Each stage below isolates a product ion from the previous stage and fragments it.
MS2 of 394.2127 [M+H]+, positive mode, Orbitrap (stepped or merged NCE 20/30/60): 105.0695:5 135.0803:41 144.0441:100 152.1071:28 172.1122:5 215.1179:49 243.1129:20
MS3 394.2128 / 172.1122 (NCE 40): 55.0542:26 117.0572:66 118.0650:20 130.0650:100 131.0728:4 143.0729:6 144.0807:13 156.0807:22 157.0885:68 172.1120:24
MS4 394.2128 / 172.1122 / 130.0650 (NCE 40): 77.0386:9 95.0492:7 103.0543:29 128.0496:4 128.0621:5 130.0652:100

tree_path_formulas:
C23H28N3O3+, minus C11H14N2O3 gives C12H14N+, minus C3H6 gives C9H8N+
FORMULA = C23H27N3O3
CLASS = Organic acids and derivatives > Carboxylic acids and derivatives
NAME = EiM08-08651
SMILES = COc1ccc(CCNC(=O)C(NC(=O)c2cc3ccccc3[nH]2)C(C)C)cc1
